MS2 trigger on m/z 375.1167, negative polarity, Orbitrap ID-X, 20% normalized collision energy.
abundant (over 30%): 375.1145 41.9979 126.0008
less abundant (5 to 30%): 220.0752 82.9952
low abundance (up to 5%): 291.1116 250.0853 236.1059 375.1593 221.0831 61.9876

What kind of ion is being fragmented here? [M-H]-
Q: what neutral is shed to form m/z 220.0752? C7H9NOS
Class-specific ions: 41.9979 = cyanate
MolecularFormula: C22H20N2O2S
RDB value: 14
SMILES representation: COc1ccc(C(CNC(=O)c2cccs2)c2c[nH]c3ccccc23)cc1
